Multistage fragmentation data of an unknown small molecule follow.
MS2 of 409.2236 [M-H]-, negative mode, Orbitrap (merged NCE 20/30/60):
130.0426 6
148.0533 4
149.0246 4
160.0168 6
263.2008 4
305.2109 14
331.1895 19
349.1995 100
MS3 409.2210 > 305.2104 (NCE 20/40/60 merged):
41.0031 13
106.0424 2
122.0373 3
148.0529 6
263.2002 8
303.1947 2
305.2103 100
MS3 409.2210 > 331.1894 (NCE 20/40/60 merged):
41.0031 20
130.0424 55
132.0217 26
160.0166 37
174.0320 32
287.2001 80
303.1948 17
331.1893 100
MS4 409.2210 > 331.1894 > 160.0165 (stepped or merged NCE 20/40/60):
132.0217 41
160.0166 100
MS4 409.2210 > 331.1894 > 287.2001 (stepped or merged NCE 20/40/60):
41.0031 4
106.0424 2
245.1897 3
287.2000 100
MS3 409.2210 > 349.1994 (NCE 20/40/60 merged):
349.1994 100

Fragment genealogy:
C22H33O7- -(C3H4O4)-> C19H29O3-
C22H33O7- -(C2H6O3)-> C20H27O4- -(C11H23O)-> C9H4O3-
C22H33O7- -(C2H6O3)-> C20H27O4- -(CO2)-> C19H27O2-
C22H33O7- -(C2H4O2)-> C20H29O5-
{"formula": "C22H34O7", "class": "Lipids and lipid-like molecules > Fatty Acyls > Fatty alcohols", "np_class": "Shikimates and Phenylpropanoids > Phenolic acids (C6-C1) > Simple phenolic acids", "name": "2-[(2R,12S)-2-acetyloxy-12-hydroxytridecyl]-4,6-dihydroxybenzoic acid", "smiles": "CC(=O)OC(CCCCCCCCCC(C)O)Cc1cc(O)cc(O)c1C(=O)O", "reported_from": "Ononis viscosa"}
